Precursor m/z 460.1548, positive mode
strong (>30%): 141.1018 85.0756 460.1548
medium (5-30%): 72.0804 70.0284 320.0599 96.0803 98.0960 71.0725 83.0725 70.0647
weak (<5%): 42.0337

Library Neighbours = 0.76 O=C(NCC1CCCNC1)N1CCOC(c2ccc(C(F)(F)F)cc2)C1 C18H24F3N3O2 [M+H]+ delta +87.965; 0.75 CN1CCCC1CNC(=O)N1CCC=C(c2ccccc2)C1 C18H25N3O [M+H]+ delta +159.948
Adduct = [M+H]+
Neutral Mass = 459.1473
Candidate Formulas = C15H22F5N7O2S (-0.1 ppm), C22H23ClFN5O3 (+0.4 ppm), C21H31FNO3PS2 (+1.8 ppm), C16H24F3N3O9 (+2.3 ppm); 130 CHNOPSFCl formulas within 5 ppm
Formula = C22H23ClFN5O3
Fragments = 141.1018 C7H13N2O+, 85.0756 C4H9N2+, 72.0804 C4H10N+
Groups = methoxy, tertiary amine, aniline nitrogen, carbamate, benzene ring, piperazine, pyrimidine
Smiles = COc1cc2ncnc(Nc3cccc(Cl)c3F)c2cc1OC(=O)N1CCN(C)CC1C
Instrument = Orbitrap ID-X
Collision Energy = merged NCE 15/20/60
